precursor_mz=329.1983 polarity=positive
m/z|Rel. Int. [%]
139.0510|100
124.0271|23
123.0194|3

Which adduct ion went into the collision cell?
[M+H]+
Which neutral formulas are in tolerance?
C12H30Cl2N6 (+0.4 ppm), C17H29ClN2O2 (-2.2 ppm), C18H24N4O2 (+3.3 ppm), C17H28O6 (+7.4 ppm), C11H21FN10O (+8.0 ppm); 27 CHNOPSFCl formulas within 10 ppm
Which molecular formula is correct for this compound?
C18H24N4O2
Index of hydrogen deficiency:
9
What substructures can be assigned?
amide; methoxy; aniline nitrogen; benzene ring; piperazine; pyrazole
Structure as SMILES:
CCC1CN(c2ccccc2)CCN1C(=O)c1cnn(C)c1OC
Structure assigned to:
2-ethyl-1-(5-methoxy-1-methyl-1H-pyrazole-4-carbonyl)-4-phenylpiperazine
Instrument:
Bruker timsTOF Pro 2
Collision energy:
40 eV
Collision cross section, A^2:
180.8
